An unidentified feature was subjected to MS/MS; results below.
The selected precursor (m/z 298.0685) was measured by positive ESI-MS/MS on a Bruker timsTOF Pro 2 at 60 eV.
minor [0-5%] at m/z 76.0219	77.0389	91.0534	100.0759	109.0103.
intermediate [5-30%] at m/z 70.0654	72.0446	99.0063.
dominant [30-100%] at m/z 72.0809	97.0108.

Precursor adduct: [M+H]+. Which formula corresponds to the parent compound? C12H15N3O2S2. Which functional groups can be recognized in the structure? amide; thioether; thiophene. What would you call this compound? N,N-dimethyl-2-({5-[(thiophen-2-yl)methyl]-1,3,4-oxadiazol-2-yl}sulfanyl)propanamide. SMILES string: CC(Sc1nnc(Cc2cccs2)o1)C(=O)N(C)C.
